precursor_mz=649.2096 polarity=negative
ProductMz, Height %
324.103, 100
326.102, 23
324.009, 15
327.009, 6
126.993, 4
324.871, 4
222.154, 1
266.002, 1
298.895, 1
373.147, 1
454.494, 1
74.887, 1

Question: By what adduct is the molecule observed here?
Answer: [2M-H]-
Question: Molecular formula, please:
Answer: C16H20ClNO4
Question: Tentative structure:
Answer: O=C(O)CCC1CCCN(C(=O)COc2ccc(Cl)cc2)C1
Question: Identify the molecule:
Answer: 3-{1-[2-(4-chlorophenoxy)acetyl]piperidin-3-yl}propanoic acid
Question: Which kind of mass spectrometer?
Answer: Bruker timsTOF Pro 2
Question: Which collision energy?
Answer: stepped 20/40/60 eV
Question: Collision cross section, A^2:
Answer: 238.9
